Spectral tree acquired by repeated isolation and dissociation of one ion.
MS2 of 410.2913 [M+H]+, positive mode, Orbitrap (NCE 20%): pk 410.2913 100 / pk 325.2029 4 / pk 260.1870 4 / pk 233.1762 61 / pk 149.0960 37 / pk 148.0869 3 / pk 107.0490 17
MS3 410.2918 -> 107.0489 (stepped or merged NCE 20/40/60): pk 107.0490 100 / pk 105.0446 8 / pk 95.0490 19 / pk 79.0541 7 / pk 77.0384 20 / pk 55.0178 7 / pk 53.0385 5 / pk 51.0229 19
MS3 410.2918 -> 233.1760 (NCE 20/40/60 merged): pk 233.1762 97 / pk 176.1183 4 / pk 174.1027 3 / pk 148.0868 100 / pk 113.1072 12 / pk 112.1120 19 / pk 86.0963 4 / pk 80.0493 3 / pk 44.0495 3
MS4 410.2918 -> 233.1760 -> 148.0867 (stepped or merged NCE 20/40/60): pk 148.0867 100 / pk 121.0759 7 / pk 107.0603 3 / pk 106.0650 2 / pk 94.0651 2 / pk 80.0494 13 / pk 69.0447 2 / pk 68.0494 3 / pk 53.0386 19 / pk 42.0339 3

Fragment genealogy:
C24H36N5O+ -(C17H29N5)-> C7H7O+
C24H36N5O+ -(C11H15NO)-> C13H21N4+ -(C5H11N)-> C8H10N3+
Provide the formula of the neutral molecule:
C24H35N5O
Substance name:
1-(6-{[4-(PROPAN-2-YLOXY)PHENYL]METHYL}-5H,6H,7H,8H-PYRIDO[4,3-D]PYRIMIDIN-2-YL)-4-PROPYLPIPERAZINE
Write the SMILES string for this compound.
CCCN1CCN(c2ncc3c(n2)CCN(Cc2ccc(OC(C)C)cc2)C3)CC1
